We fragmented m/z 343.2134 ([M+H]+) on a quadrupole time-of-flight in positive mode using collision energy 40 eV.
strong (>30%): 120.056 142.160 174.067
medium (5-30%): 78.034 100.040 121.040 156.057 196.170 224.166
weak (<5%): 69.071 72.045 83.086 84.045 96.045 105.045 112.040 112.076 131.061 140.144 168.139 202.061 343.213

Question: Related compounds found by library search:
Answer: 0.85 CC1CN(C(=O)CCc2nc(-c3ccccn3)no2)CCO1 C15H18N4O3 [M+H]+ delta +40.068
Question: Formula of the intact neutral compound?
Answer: C19H26N4O2
Question: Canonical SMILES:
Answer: C(C(C)C)C1CCCN(C(=O)CCc2nc(-c3ccccn3)no2)C1
